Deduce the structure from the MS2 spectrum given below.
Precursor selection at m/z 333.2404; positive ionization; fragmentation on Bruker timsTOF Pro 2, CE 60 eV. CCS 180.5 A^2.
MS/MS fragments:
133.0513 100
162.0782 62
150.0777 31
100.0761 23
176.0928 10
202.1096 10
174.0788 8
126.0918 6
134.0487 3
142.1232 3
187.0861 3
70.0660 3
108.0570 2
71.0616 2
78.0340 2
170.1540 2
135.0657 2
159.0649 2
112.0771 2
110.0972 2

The [M+H]+ assignment implies a neutral mass of 333.2404 - 1.0073 = 332.2331 Da.
Formula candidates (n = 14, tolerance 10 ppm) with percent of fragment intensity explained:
C17H28N6O +2.0 ppm, 100%
C15H33N4O2P -3.0 ppm, 61%
C16H33ClN4O -3.5 ppm, 61%
C16H32N2O5 +6.0 ppm, 68%
Fragment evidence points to C17H28N6O; deviation +2.0 ppm, 7 rings plus double bonds.
Breaking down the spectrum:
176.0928 C8H10N5+, loss of C9H19NO
162.0782 C7H8N5+, loss of C10H21NO
150.0777 C6H8N5+, loss of C11H21NO
133.0513 C6H5N4+, loss of C11H24N2O
100.0761 C5H10NO+, loss of C12H19N5; methylene-morpholinium
Output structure CCC(CC)C(CNc1ncnc2c1cnn2C)N1CCOCC1, formula C17H28N6O.
